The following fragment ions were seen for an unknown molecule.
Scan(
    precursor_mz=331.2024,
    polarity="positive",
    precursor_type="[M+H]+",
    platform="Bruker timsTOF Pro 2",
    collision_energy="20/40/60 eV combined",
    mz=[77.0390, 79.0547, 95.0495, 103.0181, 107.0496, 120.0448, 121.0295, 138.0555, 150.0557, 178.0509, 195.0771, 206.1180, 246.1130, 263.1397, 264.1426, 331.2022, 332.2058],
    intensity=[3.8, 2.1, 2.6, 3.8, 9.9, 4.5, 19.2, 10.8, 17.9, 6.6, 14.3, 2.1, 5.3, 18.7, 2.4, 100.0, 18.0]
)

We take [M+H]+, so the intact neutral weighs 331.2024 - 1.0073 = 330.1951 Da.
Formula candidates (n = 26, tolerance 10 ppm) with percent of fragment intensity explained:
C12H26N8OS +0.3 ppm, 83%
C19H26N2O3 +2.4 ppm, 86%
C14H27ClN6O +5.0 ppm, 75%
C13H27N6O2P +5.5 ppm, 78%
C12H23FN8O2 +7.0 ppm, 68%
C19H26N2O3 (+2.4 ppm, RDBE 8) gives the best fit to the product ions.
What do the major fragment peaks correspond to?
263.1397 C14H19N2O3+, loss of C5H8
195.0771 C9H11N2O3+, loss of C10H16
178.0509 C9H8NO3+, loss of C10H19N
150.0557 C8H8NO2+, loss of C11H19NO
138.0555 C7H8NO2+, loss of C12H19NO
121.0295 C7H5O2+, loss of C12H22N2O
107.0496 C7H7O+, loss of C12H20N2O2
Substructures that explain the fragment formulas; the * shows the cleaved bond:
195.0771 *NC(=O)COc1ccc(C(=O)N*)cc1
138.0555 *NC(=O)c1ccc(O*)cc1
121.0295 *Oc1ccc(C(*)=O)cc1
107.0496 *COc1ccc(*)cc1
Formula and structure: C19H26N2O3; O=C(COc1ccc(C(=O)NC2CCCC2)cc1)NC1CCCC1
